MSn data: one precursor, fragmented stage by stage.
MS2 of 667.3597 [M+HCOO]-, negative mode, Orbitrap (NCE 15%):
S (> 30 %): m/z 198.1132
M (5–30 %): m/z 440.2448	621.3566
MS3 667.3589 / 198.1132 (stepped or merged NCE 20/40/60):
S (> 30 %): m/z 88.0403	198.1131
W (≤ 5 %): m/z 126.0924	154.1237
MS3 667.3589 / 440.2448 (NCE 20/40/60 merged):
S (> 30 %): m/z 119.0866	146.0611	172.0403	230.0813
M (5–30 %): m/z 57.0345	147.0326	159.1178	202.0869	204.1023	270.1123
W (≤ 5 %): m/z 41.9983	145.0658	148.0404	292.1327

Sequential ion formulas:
C37H51N2O9-, minus C27H35NO6 gives C10H16NO3-
C37H51N2O9-, minus C11H17NO4 gives C26H34NO5-
- Molecular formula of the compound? C36H50N2O7
- What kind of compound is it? Phenylpropanoids and polyketides > Macrolactams
- Which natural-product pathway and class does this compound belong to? Polyketides > Macrolides
- Predicted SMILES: COC1C=CC=CC=CCC(OC(=O)C(C)NC(=O)C2CCCCC2)C(C)C(O)C(C)=CCCc2cc(O)cc(c2)NC(=O)C1
- Best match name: Trienomycin A
- Organisms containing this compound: Streptomyces seoulensis
